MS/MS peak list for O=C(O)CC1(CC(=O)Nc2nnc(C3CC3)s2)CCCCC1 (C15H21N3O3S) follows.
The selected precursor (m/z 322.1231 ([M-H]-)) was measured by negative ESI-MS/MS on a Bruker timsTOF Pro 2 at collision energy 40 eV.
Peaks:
big peaks [>30%]: 137.0969 [C9H13O-],140.0285 [C5H6N3S-]
mid-size peaks [5-30%]: 72.9864,179.1186
small peaks [<5%]: 278.1325 [C14H20N3OS-]
Collision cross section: 269.1
